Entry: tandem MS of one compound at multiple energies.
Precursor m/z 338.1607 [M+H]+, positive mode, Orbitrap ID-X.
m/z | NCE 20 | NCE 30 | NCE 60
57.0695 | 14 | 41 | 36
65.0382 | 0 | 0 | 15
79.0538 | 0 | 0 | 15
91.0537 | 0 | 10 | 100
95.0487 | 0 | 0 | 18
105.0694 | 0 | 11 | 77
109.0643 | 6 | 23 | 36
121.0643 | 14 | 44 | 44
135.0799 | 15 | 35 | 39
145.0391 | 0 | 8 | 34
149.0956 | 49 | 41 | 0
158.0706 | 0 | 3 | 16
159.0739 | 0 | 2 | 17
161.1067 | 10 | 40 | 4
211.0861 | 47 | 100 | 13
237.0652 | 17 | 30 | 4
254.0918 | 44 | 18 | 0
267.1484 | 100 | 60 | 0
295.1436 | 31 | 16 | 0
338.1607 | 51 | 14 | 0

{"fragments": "149.0956 C10H13O+; 135.0799 C9H11O+; 105.0694 C8H9+; 95.0487 C6H7O+; 79.0538 C6H7+; 65.0382 C5H5+; 57.0695 C4H9+", "formula": "C18H19N5O2", "smiles": "CC(C)(C)c1ccc(Oc2nnnn2-c2ccc(C(N)=O)cc2)cc1", "name": "4-[5-(4-tert-butylphenoxy)-1H-tetraazol-1-yl]benzamide"}
